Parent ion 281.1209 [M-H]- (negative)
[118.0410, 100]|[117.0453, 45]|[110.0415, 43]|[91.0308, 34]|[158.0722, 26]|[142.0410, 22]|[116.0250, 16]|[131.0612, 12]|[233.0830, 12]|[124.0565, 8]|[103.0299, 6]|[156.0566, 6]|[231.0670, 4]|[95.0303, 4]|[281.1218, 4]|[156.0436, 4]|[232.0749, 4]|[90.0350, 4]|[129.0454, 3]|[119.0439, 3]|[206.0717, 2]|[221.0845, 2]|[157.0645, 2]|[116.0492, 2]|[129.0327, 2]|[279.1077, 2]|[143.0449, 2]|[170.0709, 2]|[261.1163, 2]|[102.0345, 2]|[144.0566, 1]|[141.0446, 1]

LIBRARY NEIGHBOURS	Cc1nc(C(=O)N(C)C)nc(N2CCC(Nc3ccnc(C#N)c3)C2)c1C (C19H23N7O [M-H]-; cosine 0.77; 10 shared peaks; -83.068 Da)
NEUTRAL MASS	282.1281
FORMULA	C16H15FN4
FRAGMENTS	118.0410 C6H4N3-; 117.0453 C7H5N2-; 110.0415 C6H5FN-
SMILES	N#Cc1ccc(NC2CCN(c3ccccc3F)C2)nc1
INSTRUMENT	Bruker timsTOF Pro 2
COLLISION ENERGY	40 eV
CCS	168.6
